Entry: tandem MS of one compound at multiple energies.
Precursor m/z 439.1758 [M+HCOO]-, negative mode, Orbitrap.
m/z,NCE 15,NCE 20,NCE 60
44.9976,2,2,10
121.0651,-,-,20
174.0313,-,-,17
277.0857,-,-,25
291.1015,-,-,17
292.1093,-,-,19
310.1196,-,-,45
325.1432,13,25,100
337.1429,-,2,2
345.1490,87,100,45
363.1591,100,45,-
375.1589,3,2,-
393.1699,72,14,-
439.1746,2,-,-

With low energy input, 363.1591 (C20H24FO5-) is the prominent product ion; with high energy input, 325.1432 (C20H21O4-) is.
Formula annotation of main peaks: 393.1699 C21H26FO6-; 363.1591 C20H24FO5-; 345.1490 C20H22FO4-; 325.1432 C20H21O4-; 310.1196 C19H18O4-; 292.1093 C19H16O3-; 121.0651 C8H9O-. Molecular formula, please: C21H27FO6. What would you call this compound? triamcinolone. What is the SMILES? C1=CC2(C)C(=CC1=O)CCC1C3CC(O)C(O)(C(=O)CO)C3(C)CC(O)C12F.
